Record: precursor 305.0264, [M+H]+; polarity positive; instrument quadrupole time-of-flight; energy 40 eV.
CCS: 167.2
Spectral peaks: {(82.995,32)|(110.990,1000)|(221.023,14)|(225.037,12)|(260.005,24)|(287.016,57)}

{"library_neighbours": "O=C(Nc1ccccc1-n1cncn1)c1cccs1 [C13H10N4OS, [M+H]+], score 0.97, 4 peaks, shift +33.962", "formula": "C13H9ClN4OS", "smiles": "O=C(Nc1cc(Cl)ccc1-n1cncn1)c1cccs1", "name": "N-[5-chloro-2-(1H-1,2,4-triazol-1-yl)phenyl]thiophene-2-carboxamide"}
